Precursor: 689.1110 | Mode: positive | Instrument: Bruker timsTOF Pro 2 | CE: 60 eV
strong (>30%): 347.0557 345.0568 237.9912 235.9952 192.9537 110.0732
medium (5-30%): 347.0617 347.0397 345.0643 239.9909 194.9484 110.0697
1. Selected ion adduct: [2M+H]+
2. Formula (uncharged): C13H14ClFN4O2S
3. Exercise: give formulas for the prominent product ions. 110.0697 C5H8N3+
4. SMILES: O=S(=O)(NCCn1cnnc1C1CC1)c1c(F)cccc1Cl
